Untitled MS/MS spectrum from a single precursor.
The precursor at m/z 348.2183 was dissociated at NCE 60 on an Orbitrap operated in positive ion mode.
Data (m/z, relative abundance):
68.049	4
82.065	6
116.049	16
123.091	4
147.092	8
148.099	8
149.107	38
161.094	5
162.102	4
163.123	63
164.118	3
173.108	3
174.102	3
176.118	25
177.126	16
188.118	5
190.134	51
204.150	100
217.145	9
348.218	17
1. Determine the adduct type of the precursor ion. [M+H]+
2. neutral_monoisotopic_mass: 347.2110
3. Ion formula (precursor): C21H26N5+
4. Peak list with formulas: 204.150 C12H18N3+, 190.134 C11H16N3+, 149.107 C9H13N2+
5. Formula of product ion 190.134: C11H16N3+
6. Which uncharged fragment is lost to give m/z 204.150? C9H8N2
7. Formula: C21H25N5
8. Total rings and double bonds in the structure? 12
9. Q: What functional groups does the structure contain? tertiary amine; aniline nitrogen; nitrile; benzene ring; piperazine; pyrimidine
10. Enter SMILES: Cc1nc(C2CC2)nc(N2CCN(Cc3ccc(C#N)cc3)CC2)c1C
